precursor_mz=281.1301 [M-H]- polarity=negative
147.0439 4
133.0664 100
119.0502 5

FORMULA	C17H18N2O2
FRAGMENTS	147.0439 C9H7O2-, 133.0664 C9H9O-, 119.0502 C8H7O-
SMILES	O=C(NC(C)c1ccncc1)C1COc2ccccc2C1
NAME	N-[1-(pyridin-4-yl)ethyl]-3,4-dihydro-2H-1-benzopyran-3-carboxamide
INSTRUMENT	Bruker timsTOF Pro 2
COLLISION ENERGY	40 eV
CCS	170.2
